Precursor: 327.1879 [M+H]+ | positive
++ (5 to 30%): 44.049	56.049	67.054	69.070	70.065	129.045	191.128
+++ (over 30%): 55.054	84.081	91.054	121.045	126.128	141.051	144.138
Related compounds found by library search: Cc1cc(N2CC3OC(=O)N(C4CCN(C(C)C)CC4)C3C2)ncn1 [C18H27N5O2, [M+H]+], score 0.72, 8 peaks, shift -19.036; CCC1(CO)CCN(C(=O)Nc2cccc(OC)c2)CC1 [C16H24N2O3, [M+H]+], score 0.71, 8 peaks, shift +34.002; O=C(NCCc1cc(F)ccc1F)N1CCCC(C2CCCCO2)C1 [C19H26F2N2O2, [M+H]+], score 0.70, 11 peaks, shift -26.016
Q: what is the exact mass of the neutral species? 326.1806
Deduce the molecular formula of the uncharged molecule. C17H24F2N2O2
Top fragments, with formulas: 141.051 C8H7F2+, 84.081 C5H10N+, 55.054 C4H7+
Identify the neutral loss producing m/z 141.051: C9H18N2O2
Which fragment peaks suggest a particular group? 91.054 = benzyl/tropylium; 84.081 = tetrahydropyridinium (piperidine type)
Give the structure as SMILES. CCC1(CO)CCN(C(=O)NC(C)c2ccc(F)cc2F)CC1
MS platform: Orbitrap ID-X
Which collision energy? NCE 60%
